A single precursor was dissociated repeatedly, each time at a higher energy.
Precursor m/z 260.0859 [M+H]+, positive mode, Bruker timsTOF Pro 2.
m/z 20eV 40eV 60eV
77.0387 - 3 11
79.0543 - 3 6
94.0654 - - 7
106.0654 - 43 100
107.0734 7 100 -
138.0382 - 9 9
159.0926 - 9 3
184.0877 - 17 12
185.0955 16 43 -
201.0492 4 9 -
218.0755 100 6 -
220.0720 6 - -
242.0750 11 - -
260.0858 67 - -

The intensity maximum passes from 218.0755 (C11H12N3S+) at low energy to 106.0654 (C7H8N+) at high energy.
What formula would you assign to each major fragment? 242.0750 C13H12N3S+; 218.0755 C11H12N3S+; 107.0734 C7H9N+; 106.0654 C7H8N+; 77.0387 C6H5+
MolecularFormula: C13H13N3OS
Suggested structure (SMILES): CC(=O)Nc1ccc(Sc2ncccn2)cc1C
